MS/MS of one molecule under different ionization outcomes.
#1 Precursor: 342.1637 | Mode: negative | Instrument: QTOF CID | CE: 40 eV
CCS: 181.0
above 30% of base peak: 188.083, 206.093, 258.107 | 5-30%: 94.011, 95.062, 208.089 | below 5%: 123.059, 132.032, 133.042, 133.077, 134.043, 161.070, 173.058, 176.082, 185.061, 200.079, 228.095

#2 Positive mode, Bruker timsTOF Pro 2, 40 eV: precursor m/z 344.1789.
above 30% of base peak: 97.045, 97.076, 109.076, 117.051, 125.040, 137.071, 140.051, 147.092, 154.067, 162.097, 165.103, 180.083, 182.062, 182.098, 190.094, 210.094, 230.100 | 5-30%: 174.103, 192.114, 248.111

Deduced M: 343.1710 from 342.1637 as [M-H]-; 343.1716 from 344.1789 as [M+H]+.
Formula	C16H23F2N3O3
Fragments	from the [M-H]- precursor, 258.107 C11H14F2N3O2-; 206.093 C10H12N3O2-; 188.083 C10H10N3O-; 95.062 C5H7N2-; 94.011 C2H2F2NO-
Smiles	Cc1nn(C)cc1C1OCCC1NC(=O)C(F)(F)C1(O)CCCC1
